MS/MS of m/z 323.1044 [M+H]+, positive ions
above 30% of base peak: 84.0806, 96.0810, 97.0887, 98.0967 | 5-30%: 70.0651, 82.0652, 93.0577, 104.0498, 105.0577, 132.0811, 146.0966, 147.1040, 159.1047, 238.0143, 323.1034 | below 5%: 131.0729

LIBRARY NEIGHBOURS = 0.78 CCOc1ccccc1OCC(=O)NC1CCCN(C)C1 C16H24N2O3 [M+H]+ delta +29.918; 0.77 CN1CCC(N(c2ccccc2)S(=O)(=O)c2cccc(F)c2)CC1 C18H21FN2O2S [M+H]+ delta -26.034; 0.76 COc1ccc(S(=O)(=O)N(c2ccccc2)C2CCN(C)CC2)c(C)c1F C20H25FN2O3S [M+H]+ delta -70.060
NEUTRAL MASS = 322.0963
FORMULA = C13H17F3N2O2S
FRAGMENTS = 238.0143 C8H7F3NO2S+; 159.1047 C11H13N+; 98.0967 C6H12N+; 97.0887 C6H11N+; 96.0810 C6H10N+; 84.0806 C5H10N+; 82.0652 C5H8N+; 70.0651 C4H8N+
SMILES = CN1CCC(CNc2ccccc2S(=O)(=O)C(F)(F)F)C1
INSTRUMENT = Bruker timsTOF Pro 2
COLLISION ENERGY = 40 eV
CCS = 161.1
